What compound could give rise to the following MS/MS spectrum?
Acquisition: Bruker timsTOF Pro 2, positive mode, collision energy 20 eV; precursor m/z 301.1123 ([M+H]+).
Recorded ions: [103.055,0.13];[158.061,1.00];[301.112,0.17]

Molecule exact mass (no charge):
300.1045
Annotation, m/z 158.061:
C10H8NO+
The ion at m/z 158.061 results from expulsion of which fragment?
C5H9N3S
Identify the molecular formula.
C15H16N4OS
Calc. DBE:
10
Give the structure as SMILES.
CC(C)c1nc(SCc2ncc(-c3ccccc3)o2)n[nH]1
